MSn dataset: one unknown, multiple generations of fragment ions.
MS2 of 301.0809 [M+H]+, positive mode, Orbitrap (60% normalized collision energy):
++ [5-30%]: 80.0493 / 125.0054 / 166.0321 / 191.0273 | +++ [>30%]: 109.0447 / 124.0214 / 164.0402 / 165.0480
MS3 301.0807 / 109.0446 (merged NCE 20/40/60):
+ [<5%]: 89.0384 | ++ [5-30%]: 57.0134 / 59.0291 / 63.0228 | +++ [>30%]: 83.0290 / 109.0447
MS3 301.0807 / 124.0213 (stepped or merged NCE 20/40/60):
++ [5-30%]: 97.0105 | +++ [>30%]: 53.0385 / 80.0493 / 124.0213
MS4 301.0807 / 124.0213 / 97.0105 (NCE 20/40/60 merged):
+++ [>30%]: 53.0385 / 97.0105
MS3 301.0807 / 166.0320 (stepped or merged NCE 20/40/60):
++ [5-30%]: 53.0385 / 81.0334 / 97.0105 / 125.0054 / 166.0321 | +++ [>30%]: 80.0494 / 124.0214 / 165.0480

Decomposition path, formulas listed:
C16H14FN2OS+, minus C9H8N2OS gives C7H6F+
1. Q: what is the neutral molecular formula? C16H13FN2OS
2. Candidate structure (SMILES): Cc1nc2ccc(NC(=O)Cc3ccc(F)cc3)cc2s1
